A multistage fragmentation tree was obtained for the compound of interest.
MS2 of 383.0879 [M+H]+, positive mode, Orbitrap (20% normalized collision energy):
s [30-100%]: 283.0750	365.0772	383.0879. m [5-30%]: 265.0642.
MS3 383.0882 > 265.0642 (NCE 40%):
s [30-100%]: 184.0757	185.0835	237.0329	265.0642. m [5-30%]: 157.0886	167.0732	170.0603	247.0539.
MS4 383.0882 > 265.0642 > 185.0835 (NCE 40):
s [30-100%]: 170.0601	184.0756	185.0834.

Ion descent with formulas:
C14H18F3N2O5S+ -(C2H5F3O2)-> C12H13N2O3S+ -(H2NO2S)-> C12H11NO+
1. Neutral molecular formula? C14H17F3N2O5S
2. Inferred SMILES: NS(=O)(=O)c1ccc(N2CCCC(OCC(F)(F)F)C2)c(C(=O)O)c1
